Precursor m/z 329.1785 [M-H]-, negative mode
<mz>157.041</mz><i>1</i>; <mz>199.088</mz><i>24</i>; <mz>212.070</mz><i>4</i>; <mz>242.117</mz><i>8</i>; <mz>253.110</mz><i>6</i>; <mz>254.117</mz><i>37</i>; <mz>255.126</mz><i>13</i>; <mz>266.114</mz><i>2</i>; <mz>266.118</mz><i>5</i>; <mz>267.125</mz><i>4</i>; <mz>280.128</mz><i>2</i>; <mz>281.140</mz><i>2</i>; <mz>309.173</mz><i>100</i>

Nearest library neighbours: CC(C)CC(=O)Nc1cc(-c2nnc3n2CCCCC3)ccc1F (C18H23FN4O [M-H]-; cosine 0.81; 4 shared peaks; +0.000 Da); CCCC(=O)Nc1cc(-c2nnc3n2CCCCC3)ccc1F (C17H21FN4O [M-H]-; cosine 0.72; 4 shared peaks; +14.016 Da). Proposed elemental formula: C18H23FN4O. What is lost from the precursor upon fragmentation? FH (hydrogen fluoride) to 309.173. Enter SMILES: CCCCC(=O)Nc1cc(-c2nnc3n2CCCCC3)ccc1F. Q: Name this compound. N-(2-fluoro-5-{5H,6H,7H,8H,9H-[1,2,4]triazolo[4,3-a]azepin-3-yl}phenyl)pentanamide. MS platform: Bruker timsTOF Pro 2. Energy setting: 40 eV. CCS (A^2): 185.2.
